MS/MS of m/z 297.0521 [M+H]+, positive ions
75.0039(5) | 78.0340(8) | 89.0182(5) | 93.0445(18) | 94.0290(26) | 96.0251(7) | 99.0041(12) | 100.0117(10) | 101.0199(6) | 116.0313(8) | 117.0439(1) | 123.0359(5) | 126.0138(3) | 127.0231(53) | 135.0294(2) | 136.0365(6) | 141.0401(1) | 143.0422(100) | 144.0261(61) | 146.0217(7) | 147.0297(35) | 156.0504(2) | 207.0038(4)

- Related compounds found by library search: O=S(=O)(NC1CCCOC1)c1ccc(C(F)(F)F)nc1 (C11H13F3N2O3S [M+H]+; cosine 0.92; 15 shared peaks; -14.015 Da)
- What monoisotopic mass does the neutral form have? 296.0442
- Candidate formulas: C13H13O6P (-0.5 ppm), C8H5F5N6O (+1.1 ppm), C13H13FN2OS2 (-1.7 ppm), C10H11F3N2O3S (+1.9 ppm), C13H10F2N2O2S (+5.8 ppm); 67 CHNOPSFCl formulas within 10 ppm
- Formula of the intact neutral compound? C10H11F3N2O3S
- Annotated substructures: sulfonamide, pyridine, trifluoromethyl
- Structural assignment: O=S(=O)(NC1CCOC1)c1ccc(C(F)(F)F)nc1
- MS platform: Bruker timsTOF Pro 2
- Collision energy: 60 eV
- CCS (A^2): 157.8
